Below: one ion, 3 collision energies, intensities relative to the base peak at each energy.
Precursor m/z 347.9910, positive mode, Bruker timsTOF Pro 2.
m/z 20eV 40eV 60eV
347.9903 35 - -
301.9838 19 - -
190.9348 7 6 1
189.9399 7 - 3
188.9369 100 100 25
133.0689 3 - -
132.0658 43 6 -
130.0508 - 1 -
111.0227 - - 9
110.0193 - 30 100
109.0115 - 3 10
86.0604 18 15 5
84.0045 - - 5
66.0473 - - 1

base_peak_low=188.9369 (C6H6BrS+); base_peak_high=110.0193 (C6H6S+)
1. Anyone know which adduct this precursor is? [M+H]+
2. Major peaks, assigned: 301.9838 C11H13BrNO2S+, 188.9369 C6H6BrS+, 132.0658 C5H10NO3+, 110.0193 C6H6S+, 109.0115 C6H5S+, 86.0604 C4H8NO+
3. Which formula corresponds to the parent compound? C12H14BrNO4S
4. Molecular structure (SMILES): CC(C(=O)N1CCOC(C(=O)O)C1)c1ccc(Br)s1
